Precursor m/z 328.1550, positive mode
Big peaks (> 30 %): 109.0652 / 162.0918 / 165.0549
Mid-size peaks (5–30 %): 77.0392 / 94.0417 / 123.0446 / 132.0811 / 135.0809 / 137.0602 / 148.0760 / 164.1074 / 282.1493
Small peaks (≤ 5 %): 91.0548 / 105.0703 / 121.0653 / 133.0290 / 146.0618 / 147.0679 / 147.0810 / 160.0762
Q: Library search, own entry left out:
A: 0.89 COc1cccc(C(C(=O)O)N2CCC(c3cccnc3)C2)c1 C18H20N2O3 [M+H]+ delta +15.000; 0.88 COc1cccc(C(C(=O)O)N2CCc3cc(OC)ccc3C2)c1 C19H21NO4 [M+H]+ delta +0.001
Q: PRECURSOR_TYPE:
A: [M+H]+
Q: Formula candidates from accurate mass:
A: C11H23ClFN5O3 (+1.2 ppm), C19H21NO4 (+2.0 ppm), C14H21F4NO3 (+6.0 ppm), C20H22FNS (+6.2 ppm); 38 CHNOPSFCl formulas within 10 ppm
Q: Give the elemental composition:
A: C19H21NO4
Q: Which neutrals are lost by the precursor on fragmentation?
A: CH2O2 (formic acid (or H2O + CO)) to 282.1493
Q: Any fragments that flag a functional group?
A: 77.0392 = phenyl
Q: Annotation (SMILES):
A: COc1cccc(C(C(=O)O)N2CCc3c(cccc3OC)C2)c1
Q: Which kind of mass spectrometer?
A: Bruker timsTOF Pro 2
Q: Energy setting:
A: 40 eV
Q: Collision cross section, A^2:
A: 178.8
